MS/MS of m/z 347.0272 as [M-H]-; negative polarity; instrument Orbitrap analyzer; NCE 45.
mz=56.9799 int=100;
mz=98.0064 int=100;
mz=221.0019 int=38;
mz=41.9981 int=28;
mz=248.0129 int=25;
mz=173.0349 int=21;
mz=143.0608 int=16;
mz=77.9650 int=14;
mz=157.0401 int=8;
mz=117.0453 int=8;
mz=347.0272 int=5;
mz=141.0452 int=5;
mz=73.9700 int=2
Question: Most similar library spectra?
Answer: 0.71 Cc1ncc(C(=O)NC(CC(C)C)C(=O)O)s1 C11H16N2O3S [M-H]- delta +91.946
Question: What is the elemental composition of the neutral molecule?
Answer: C14H12N4O3S2
Question: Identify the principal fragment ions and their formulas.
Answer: 248.0129 C10H6N3O3S-; 98.0064 C4H4NS-; 77.9650 NO2S-; 41.9981 CNO-
Question: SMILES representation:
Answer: Cc1ncc(C(=O)NS(=O)(=O)c2cnn(-c3ccccc3)c2)s1
